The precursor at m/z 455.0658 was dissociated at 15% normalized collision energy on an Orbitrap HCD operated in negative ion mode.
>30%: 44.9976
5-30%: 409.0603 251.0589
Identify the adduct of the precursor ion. [M+HCOO]-
Q: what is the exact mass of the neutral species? 410.0683
Elemental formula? C17H16F2N4O2S2
Molecular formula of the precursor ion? C18H17F2N4O4S2-
Identify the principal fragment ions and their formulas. 409.0603 C17H15F2N4O2S2-
What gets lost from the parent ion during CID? CH2O2 (formic acid from the adduct) to 409.0603
Suggested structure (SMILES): O=S(=O)(c1cccn2c(SCc3cc(F)cc(F)c3)nnc12)N1CCCC1
Name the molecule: 1-[(3-{[(3,5-DIFLUOROPHENYL)METHYL]SULFANYL}-[1,2,4]TRIAZOLO[4,3-A]PYRIDIN-8-YL)SULFONYL]PYRROLIDINE
